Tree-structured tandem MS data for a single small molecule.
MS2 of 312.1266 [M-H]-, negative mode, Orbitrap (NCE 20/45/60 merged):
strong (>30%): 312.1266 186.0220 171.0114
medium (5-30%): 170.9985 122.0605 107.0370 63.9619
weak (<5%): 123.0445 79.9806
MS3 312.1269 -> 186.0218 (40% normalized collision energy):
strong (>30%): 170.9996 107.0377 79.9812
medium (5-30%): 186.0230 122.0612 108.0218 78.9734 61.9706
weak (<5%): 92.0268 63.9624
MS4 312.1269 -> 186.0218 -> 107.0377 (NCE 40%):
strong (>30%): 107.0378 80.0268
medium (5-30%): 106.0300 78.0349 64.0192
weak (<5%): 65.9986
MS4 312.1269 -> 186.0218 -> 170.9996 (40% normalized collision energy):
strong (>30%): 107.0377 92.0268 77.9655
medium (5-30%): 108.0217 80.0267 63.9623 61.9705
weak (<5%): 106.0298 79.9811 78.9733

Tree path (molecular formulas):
C15H22NO4S- -(C8H14O)-> C7H8NO3S- -(CH3)-> C6H5NO3S-
FORMULA	C15H23NO4S
SMILES	COc1cccc(S(=O)(=O)NCC(O)C2CCCCC2)c1
